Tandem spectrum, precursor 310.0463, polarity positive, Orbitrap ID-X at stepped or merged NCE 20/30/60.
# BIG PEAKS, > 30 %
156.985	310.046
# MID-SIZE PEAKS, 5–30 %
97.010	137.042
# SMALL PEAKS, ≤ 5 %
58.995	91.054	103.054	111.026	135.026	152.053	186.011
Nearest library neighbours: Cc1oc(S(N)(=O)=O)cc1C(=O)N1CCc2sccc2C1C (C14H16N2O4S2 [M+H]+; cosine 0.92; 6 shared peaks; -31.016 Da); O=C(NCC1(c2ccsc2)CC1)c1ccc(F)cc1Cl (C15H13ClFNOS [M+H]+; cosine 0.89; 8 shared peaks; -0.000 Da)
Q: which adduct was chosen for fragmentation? [M+H]+
Provide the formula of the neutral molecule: C15H13ClFNOS
Q: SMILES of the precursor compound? O=C(c1ccc(F)cc1Cl)N1CCC(c2cccs2)C1
